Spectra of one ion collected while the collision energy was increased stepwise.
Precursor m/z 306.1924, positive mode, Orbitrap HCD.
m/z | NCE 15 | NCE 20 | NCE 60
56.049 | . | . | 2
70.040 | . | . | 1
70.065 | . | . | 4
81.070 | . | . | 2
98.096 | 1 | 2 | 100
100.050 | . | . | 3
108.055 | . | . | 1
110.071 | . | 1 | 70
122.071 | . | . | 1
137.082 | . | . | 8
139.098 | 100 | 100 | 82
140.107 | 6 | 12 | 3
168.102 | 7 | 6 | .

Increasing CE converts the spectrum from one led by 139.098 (C6H11N4+) to one led by 98.096 (C6H12N+).
Question: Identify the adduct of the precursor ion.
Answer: [M+H]+
Question: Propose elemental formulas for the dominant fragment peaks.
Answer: 140.107 C8H14NO+; 139.098 C6H11N4+; 110.071 C5H8N3+; 98.096 C6H12N+
Question: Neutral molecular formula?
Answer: C15H23N5O2
Question: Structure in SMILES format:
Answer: C1CCCCC1(NC(C)=O)C(=O)N1CCC(c2ncn[nH]2)C1
